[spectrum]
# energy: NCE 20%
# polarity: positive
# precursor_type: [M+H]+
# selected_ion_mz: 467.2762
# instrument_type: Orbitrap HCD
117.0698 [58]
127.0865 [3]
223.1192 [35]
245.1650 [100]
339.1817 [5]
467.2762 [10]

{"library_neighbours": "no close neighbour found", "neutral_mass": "466.2692", "formula": "C25H34N6O3", "smiles": "CC(=O)N1CCN(Cc2ccc(C(C)Nc3nccc(N4C(=O)OCC4C(C)C)n3)cc2)CC1", "name": "Mutant IDH1 inhibitor"}
